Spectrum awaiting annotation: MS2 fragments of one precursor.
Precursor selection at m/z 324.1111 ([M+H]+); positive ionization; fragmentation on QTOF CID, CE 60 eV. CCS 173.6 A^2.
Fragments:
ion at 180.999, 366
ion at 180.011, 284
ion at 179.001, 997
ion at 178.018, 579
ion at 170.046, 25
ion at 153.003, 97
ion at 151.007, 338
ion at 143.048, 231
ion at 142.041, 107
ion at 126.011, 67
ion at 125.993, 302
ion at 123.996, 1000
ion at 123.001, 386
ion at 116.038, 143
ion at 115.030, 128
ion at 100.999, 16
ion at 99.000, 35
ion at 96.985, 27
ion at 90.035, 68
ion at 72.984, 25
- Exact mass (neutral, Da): 323.1037
- What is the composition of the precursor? C15H19ClN3O3+
- Which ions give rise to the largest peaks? 179.001 C8H4ClN2O+, 178.018 C8H5ClN3+, 151.007 C7H4ClN2+, 142.041 C8H4N3+, 116.038 C7H4N2+
- Label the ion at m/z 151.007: C7H4ClN2+
- Going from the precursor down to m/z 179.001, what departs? C7H15NO2
- Give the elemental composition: C15H18ClN3O3
- What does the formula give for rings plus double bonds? 8
- Substructure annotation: amide, benzene ring, pyrazole, aryl chloride
- Propose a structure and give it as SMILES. CC(COC1CCOC1)NC(=O)c1n[nH]c2ccc(Cl)cc12
